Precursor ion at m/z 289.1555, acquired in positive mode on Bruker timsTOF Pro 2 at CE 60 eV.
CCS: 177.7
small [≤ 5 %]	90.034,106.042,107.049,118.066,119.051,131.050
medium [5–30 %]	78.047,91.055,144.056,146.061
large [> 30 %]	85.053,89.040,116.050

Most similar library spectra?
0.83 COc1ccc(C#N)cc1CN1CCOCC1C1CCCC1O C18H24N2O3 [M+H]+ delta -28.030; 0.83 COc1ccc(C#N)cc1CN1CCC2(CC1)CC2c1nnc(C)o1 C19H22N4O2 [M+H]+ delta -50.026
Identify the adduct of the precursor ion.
[M+H]+
Monoisotopic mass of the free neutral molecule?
288.1474
What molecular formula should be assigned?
C16H20N2O3
Precursor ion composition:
C16H21N2O3+
Fragment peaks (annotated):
116.050 C8H6N+, 89.040 C7H5+, 85.053 C4H7NO+
Are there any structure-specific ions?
107.049 = hydroxybenzyl; 91.055 = benzyl/tropylium
What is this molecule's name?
2-{4-[2-(3,3-dimethylmorpholin-4-yl)-2-oxoethoxy]phenyl}acetonitrile
Proposed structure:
CC1(C)COCCN1C(=O)COc1ccc(CC#N)cc1
